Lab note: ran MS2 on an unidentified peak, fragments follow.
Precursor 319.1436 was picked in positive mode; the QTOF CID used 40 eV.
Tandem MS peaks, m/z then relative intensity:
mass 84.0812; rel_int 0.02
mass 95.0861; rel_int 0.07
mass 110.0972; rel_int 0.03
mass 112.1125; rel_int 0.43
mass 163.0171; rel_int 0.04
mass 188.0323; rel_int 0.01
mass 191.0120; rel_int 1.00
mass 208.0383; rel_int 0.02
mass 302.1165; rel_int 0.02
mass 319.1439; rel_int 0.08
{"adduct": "[M+H]+", "formula": "C15H18F4N2O", "groups": "amide, secondary amine, benzene ring, piperidine, trifluoromethyl, aryl fluoride", "smiles": "O=C(NCCC1CCCNC1)c1cccc(C(F)(F)F)c1F"}
